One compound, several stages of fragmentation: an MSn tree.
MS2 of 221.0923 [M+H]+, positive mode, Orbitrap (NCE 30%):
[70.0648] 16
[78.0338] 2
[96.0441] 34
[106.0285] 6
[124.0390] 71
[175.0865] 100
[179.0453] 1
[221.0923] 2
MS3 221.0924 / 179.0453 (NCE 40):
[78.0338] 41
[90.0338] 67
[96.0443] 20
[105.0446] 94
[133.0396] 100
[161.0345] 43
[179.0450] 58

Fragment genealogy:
C11H13N2O3+, minus C3H6 gives C8H7N2O3+
FORMULA: C11H12N2O3
SMILES: N1(C(=O)c2ccccn2)CCCC1C(=O)O
